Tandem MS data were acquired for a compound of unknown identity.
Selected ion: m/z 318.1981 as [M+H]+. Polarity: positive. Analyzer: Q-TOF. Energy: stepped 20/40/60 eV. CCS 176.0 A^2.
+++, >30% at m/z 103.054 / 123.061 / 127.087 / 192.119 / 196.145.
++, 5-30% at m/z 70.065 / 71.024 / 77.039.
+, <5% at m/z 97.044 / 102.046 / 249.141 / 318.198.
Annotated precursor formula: C18H25FN3O+
Lost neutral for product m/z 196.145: C8H7F
Which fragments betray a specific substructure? 77.039 = phenyl
Empirical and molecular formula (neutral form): C18H24FN3O
RDBE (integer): 8
Substructures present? tertiary amine, benzene ring, aryl fluoride
Predicted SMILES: CC(c1ccccc1F)N(Cc1nnc(C(C)(C)C)o1)C1CC1
